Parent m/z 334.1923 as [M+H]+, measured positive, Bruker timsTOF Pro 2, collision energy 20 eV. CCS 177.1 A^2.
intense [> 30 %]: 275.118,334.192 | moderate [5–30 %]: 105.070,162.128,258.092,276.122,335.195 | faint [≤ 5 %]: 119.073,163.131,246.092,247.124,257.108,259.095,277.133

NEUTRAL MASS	333.1841
FORMULA	C21H23N3O
FRAGMENTS	277.133 C18H17N2O+; 275.118 C18H15N2O+; 258.092 C18H12NO+; 162.128 C11H16N+; 105.070 C8H9+
RDBE	12
NAME	N-[(3-{[ethyl(methyl)amino]methyl}phenyl)methyl]isoquinoline-1-carboxamide
SMILES	CCN(C)Cc1cccc(CNC(=O)c2nccc3ccccc23)c1
